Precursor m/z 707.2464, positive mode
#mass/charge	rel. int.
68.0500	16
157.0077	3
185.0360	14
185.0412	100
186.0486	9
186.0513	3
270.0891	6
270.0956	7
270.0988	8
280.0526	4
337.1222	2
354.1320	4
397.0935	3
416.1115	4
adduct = [2M+H]+
formula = C16H17F2N3O4
smiles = CCOc1ccc(F)c(C(=O)N2CC(O)CC2c2nc(C)no2)c1F
instrument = Bruker timsTOF Pro 2
collision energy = 60 eV
ccs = 249.6
